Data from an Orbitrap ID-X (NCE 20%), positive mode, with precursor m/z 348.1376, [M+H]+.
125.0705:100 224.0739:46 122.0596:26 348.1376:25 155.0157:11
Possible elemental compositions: C17H21N3O3S (-0.1 ppm), C11H20F3N3O6 (-0.3 ppm), C10H21N9OS2 (-2.1 ppm), C18H14FN7 (+2.5 ppm), C10H15F6N7 (+2.9 ppm); 38 CHNOPSFCl formulas within 5 ppm. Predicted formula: C17H21N3O3S. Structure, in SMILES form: Cc1ccc(S(=O)(=O)N2CCC(Oc3cc(C)nc(C)n3)C2)cc1.
